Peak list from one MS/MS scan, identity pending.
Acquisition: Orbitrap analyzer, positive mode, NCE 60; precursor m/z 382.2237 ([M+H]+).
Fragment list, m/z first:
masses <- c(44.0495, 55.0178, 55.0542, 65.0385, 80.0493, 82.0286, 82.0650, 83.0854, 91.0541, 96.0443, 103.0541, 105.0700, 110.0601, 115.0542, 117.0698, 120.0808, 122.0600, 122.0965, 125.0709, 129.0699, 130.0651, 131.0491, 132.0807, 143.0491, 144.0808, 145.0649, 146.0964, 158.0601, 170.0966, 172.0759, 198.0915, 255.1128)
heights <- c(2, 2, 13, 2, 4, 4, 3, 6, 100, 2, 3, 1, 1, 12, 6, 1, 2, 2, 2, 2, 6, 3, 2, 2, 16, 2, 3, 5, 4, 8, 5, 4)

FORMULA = C21H27N5O2
SMILES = N(C(=O)c1cn(CC2CC(=O)N(Cc3ccccc3)C2)nn1)C1CCCCC1
NAME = 1-[(1-benzyl-5-oxopyrrolidin-3-yl)methyl]-N-cyclohexyl-1H-1,2,3-triazole-4-carboxamide
